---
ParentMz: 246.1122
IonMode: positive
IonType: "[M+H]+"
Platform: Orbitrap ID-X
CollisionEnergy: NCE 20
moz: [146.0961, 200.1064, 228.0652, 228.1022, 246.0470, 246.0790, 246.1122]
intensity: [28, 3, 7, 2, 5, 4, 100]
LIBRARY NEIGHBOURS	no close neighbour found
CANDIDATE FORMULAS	C12H17F2NS (-0.2 ppm), C14H15NO3 (-1.1 ppm), C6H17ClFN5O2 (-2.3 ppm), C9H16ClN5O (+2.4 ppm), C9H15F4NO2 (+4.2 ppm); 8 CHNOPSFCl formulas within 5 ppm
FORMULA	C14H15NO3
FRAGMENTS	200.1064 C13H14NO+; 146.0961 C10H12N+
SMILES	O=C(O)C1CC(=O)N(c2ccc3c(c2)CCC3)C1
